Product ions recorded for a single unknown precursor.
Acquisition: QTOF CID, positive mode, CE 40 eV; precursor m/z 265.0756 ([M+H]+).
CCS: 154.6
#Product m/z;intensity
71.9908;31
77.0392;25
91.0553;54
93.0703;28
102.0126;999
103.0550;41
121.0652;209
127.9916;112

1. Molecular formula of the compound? C11H12N4O2S
2. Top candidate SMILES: O=C(NCCc1cccc(O)c1)Nc1cnns1
